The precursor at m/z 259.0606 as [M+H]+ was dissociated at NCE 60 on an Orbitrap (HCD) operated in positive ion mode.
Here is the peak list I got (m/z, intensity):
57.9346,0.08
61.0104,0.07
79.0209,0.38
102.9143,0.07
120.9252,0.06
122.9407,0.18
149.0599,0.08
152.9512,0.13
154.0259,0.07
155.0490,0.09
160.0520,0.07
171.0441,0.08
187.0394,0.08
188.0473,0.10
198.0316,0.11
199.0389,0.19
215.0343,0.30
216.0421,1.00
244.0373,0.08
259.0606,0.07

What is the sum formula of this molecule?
C14H10O5
Can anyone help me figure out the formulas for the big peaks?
244.0373 C13H8O5+; 216.0421 C12H8O4+; 215.0343 C12H7O4+; 199.0389 C12H7O3+; 198.0316 C12H6O3+
Which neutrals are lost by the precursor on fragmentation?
CH3 (a methyl radical) to 244.0373
To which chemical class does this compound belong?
1-benzopyrans
Proposed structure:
COc1cc(O)cc2oc3cc(O)ccc3c(=O)c12
